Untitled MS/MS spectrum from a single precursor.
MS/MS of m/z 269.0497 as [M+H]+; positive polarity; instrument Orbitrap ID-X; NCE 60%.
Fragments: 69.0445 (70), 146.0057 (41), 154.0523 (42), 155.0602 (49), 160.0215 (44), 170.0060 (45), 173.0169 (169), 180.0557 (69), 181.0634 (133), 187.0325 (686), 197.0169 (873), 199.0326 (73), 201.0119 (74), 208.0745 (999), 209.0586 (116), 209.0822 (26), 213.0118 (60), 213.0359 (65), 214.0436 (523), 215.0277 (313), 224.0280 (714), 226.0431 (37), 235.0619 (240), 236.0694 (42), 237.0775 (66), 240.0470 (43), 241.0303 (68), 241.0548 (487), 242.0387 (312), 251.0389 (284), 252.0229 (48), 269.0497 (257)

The [M+H]+ assignment implies a neutral mass of 269.0497 - 1.0073 = 268.0424 Da.
20 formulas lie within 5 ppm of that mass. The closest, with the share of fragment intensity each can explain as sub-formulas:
C8H11F2N2O4P -0.1 ppm, 72%
C7H7F3N4O4 +1.8 ppm, 74%
C13H8N4OS +2.0 ppm, 100%
C12H10ClFN2O2 +3.5 ppm, 73%
Fragments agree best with C13H8N4OS, which has 12 rings plus double bonds and a +2.0 ppm error.
Interpreting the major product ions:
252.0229 C13H6N3OS+, loss of ammonia (H3N)
251.0389 C13H7N4S+, loss of water (H2O)
241.0548 C12H9N4S+, loss of carbon monoxide (CO)
224.0280 C12H6N3S+, loss of formamide (or NH3 + CO) (CH3NO)
201.0119 C10H5N2OS+, loss of C3H4N2
173.0169 C9H5N2S+, loss of C4H4N2O
170.0060 C10H4NS+, loss of C3H5N3O
160.0215 C9H6NS+, loss of C4H3N3O
69.0445 C3H5N2+, loss of C10H4N2OS
Likely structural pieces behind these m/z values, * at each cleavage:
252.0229 *C(=O)C(=Cc1cnc[nH]1)c1c(*)ccc2ncsc12
241.0548 *Nc1ccc2ncsc2c1C(*)=Cc1cnc[nH]1
224.0280 *C(=Cc1cnc[nH]1)c1c(*)ccc2ncsc12
201.0119 *C=C1C(=O)Nc2ccc3ncsc3c21
Formula C13H8N4OS - structure O=C1Nc2ccc3ncsc3c2C1=Cc1cnc[nH]1.
